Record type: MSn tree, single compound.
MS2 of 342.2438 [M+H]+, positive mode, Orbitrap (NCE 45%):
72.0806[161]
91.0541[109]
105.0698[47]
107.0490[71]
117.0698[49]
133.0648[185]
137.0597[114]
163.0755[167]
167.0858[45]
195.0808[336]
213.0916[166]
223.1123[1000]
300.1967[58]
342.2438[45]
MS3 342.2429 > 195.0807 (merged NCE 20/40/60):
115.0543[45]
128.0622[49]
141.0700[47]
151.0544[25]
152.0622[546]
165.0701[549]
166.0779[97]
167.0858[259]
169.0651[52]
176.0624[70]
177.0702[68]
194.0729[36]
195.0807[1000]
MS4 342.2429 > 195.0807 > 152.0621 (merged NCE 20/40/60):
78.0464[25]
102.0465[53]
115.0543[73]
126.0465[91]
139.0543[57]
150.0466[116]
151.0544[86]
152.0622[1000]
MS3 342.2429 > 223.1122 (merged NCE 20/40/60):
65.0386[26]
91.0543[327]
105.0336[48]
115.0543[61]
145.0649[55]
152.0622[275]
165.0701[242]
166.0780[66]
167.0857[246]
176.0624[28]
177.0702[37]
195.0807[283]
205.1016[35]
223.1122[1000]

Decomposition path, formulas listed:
C22H32NO2+ -(C8H21NO)-> C14H11O+ -(C2H3O)-> C12H8+
C22H32NO2+ -(C6H17NO)-> C16H15O+
Formula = C22H31NO2
Smiles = CC(C)N(CCC(c1ccccc1)c1cc(CO)ccc1O)C(C)C
Name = Desfesoterodine
